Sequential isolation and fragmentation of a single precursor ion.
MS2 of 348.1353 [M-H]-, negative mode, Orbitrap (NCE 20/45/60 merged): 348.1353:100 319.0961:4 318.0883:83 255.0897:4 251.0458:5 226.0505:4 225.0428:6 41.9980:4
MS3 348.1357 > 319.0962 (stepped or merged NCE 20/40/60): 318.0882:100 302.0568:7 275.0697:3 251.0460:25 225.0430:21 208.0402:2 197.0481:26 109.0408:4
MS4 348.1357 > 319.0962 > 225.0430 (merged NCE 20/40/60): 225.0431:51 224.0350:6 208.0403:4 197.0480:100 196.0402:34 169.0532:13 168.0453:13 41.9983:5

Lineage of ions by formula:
C20H18N3O3- -(C2H5)-> C18H13N3O3- -(C5H6N2)-> C13H7NO3-
{"formula": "C20H19N3O3", "smiles": "c1(Oc2ccc(NC(=O)c3ccc(OCC)cc3)cc2)ccc(C)nn1"}
